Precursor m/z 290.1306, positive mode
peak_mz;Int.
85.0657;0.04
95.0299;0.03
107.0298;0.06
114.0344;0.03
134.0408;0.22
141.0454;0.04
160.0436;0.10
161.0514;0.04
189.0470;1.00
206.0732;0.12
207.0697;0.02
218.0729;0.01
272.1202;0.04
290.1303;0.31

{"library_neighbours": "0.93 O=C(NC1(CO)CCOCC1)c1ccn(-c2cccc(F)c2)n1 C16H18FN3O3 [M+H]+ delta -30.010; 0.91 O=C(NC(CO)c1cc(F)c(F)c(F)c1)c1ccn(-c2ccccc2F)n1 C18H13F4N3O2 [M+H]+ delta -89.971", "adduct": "[M+H]+", "candidate_formulas": "C8H16FN9S (-0.1 ppm), C15H16FN3O2 (+2.3 ppm), C8H13F2N9O (+7.6 ppm), C9H21ClFN3O4 (+9.9 ppm); 25 CHNOPSFCl formulas within 10 ppm", "formula": "C15H16FN3O2", "smiles": "O=C(NCC1CCCO1)c1ccn(-c2ccc(F)cc2)n1", "instrument": "Bruker timsTOF Pro 2", "collision_energy": "stepped 20/40/60 eV", "ccs": "166.9"}
